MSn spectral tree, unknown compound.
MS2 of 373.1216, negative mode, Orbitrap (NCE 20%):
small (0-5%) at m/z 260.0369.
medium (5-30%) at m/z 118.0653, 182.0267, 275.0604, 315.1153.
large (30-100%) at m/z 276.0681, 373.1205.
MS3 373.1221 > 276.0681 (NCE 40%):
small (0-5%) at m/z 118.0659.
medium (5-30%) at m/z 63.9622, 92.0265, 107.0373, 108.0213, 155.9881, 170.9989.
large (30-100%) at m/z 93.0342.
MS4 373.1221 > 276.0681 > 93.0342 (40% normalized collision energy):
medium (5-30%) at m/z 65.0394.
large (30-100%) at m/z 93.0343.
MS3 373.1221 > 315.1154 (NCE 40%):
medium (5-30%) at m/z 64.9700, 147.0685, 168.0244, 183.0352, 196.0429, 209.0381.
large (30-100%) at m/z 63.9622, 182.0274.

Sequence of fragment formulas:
C19H21N2O4S- -(C2H2O2)-> C17H19N2O2S-
Adduct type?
[M-H]-
Which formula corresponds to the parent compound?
C19H22N2O4S
Resolved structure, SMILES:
CC(NS(=O)(=O)c1ccc(OCC(=O)NC2CC2)cc1)c1ccccc1
